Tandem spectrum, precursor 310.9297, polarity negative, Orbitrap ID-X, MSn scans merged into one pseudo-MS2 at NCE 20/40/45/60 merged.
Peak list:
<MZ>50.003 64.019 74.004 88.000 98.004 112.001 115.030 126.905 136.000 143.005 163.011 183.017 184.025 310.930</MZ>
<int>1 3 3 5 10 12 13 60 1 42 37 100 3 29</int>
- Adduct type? [M-H]-
- Suggest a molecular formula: C8H4F3IN2
- Unsaturation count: 6
- Structure, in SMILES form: FC(F)(F)c1ccc2c(I)[nH]nc2c1
